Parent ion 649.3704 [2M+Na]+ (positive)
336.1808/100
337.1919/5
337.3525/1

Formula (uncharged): C17H23N5O
Parent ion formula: C34H46N10NaO2+
MS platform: Bruker timsTOF Pro 2
CE: 40 eV
Collision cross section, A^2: 247.2
